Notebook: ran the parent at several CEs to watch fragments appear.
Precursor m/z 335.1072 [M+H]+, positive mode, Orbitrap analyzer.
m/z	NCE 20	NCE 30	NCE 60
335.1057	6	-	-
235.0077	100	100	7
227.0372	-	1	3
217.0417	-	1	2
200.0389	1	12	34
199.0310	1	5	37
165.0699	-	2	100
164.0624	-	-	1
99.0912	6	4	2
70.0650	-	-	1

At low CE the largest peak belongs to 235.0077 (C13H9Cl2+); by high CE, 165.0699 (C13H9+) is largest.
FRAGMENTS	235.0077 C13H9Cl2+, 200.0389 C13H9Cl+, 199.0310 C13H8Cl+, 165.0699 C13H9+
FORMULA	C18H20Cl2N2
SMILES	CN1CCN(C(c2cccc(Cl)c2)c2ccccc2Cl)CC1
